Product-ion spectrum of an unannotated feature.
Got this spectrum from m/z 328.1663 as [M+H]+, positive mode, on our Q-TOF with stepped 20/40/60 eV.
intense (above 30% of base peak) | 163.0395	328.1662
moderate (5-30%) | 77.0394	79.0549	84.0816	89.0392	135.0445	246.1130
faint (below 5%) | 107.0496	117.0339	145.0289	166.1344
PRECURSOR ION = C18H22N3O3+
DIAGNOSTIC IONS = 84.0816 = tetrahydropyridinium (piperidine type), 77.0394 = phenyl
FORMULA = C18H21N3O3
GROUPS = carboxylic acid, amide, benzene ring, piperidine, pyrazole
SMILES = Cc1cnn(C2CCCN(C(=O)c3ccc(CC(=O)O)cc3)C2)c1
NAME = 2-{4-[3-(4-methyl-1H-pyrazol-1-yl)piperidine-1-carbonyl]phenyl}acetic acid
